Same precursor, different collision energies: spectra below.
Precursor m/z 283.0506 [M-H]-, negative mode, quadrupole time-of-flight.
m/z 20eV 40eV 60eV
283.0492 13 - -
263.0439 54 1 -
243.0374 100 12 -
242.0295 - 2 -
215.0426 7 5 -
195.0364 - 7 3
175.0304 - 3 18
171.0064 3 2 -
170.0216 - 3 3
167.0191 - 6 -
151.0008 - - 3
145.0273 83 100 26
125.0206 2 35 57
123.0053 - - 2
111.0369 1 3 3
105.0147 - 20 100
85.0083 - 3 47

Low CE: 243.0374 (C13H5F2N2O-) most intense. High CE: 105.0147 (C7H2F-) most intense.
Peak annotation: 263.0439 C13H6F3N2O-, 243.0374 C13H5F2N2O-, 145.0273 C7H4F3-, 125.0206 C7H3F2-, 105.0147 C7H2F-. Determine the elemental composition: C13H8F4N2O. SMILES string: O=C(Cc1cc(F)c(F)cc1F)Nc1ccncc1F.
